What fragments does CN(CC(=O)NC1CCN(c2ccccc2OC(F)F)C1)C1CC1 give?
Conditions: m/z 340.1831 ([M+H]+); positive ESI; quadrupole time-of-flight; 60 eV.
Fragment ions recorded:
84.0817   999; 115.0541   88; 120.0451   61; 133.0535   53; 144.0807   116; 146.0613   45; 170.0607   234; 172.0762   83
